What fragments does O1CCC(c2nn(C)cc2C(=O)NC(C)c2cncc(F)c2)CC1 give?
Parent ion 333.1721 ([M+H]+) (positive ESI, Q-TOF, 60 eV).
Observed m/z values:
[77.039(20) / 95.061(25) / 96.025(34) = C5H3FN+ / 98.041(13) = C5H5FN+ / 104.051(13) / 106.066(32) / 123.056(20) / 124.057(100) = C7H7FN+ / 131.061(18) / 132.069(30) / 135.092(14) / 147.093(22)]
Collision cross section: 175.0
